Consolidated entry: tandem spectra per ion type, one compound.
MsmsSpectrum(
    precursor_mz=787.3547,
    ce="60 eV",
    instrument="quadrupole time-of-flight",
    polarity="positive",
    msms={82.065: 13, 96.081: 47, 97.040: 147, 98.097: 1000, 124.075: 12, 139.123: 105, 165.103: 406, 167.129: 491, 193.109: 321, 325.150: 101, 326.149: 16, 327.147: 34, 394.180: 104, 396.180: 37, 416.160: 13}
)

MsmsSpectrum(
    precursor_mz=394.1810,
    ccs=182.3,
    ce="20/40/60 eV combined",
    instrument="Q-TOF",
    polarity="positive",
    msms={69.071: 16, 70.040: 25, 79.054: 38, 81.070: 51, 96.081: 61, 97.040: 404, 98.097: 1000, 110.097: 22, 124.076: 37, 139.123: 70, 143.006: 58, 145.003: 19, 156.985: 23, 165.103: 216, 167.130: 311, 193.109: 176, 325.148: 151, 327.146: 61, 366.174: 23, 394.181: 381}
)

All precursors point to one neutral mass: 393.1737 from 787.3547 as [2M+H]+; 393.1737 from 394.1810 as [M+H]+.
{"formula": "C19H25ClFN5O", "fragments": "from the [M+H]+ precursor, 325.148 C17H23ClFN2O+, 193.109 C9H13N4O+, 167.130 C8H15N4+, 98.097 C6H12N+, 97.040 C4H5N2O+", "smiles": "CC(C)(CNC(=O)N1CCC(Cn2ccnn2)CC1)c1ccc(F)cc1Cl"}
